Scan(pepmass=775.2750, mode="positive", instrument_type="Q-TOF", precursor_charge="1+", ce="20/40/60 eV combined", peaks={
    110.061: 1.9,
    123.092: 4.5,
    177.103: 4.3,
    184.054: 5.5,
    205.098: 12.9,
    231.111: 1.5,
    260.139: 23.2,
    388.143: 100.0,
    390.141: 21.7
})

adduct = [2M+H]+
formula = C20H22ClN3O3
groups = amide; lactam; benzene ring; pyridine; aryl chloride
smiles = C(CN1CC(C(=O)N(CC)c2cccnc2)CC1=O)Oc1ccccc1Cl
